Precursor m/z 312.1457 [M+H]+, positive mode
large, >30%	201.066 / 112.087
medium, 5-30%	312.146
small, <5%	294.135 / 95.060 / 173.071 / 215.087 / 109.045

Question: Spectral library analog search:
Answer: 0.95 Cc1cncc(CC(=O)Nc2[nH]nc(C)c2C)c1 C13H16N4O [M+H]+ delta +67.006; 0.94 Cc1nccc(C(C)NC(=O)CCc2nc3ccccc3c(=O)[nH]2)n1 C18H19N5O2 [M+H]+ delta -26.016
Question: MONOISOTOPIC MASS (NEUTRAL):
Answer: 311.1382
Question: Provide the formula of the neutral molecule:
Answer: C16H17N5O2
Question: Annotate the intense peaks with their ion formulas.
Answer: 294.135 C16H16N5O+, 201.066 C11H9N2O2+, 112.087 C5H10N3+
Question: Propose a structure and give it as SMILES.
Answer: Cc1n[nH]c(C)c1NC(=O)CCc1nc(=O)c2ccccc2[nH]1
Question: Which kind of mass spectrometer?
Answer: Orbitrap ID-X
Question: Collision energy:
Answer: 20% (normalized)
